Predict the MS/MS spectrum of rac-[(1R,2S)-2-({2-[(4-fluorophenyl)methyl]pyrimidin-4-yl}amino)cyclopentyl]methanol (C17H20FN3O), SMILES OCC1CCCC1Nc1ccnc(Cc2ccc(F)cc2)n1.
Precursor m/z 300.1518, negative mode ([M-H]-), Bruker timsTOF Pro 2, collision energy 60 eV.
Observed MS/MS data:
# mz  intensity %  annotation
202.079  16  C11H9FN3-
134.041  100
92.025  8  C4H2N3-
